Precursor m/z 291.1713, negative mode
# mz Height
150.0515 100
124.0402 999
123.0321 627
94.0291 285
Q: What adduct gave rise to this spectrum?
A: [M-H]-
Q: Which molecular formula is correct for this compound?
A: C16H24N2O3
Q: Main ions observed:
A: 124.0402 C6H6NO2-; 123.0321 C6H5NO2-; 94.0291 C5H4NO-
Q: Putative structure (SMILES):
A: COC(=O)c1cc(C(=O)N2CC(C(C)C)C2C(C)C)c[nH]1
Q: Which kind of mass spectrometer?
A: Bruker timsTOF Pro 2
Q: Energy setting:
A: 60 eV
Q: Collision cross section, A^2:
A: 191.9
